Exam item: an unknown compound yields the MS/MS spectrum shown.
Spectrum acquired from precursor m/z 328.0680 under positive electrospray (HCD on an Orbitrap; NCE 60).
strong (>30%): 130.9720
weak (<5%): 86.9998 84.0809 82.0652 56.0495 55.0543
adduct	[M+H]+
neutral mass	327.0608
precursor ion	C14H16ClFN3OS+
fragments	130.9720 C5H4ClS+
diagnostic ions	84.0809 = tetrahydropyridinium (piperidine type)
formula	C14H15ClFN3OS
rdbe	8
groups	tertiary amine; piperidine; thiophene; pyrimidine; aryl fluoride; aryl chloride
smiles	Fc1cnc(OC2CCN(Cc3ccc(Cl)s3)CC2)nc1
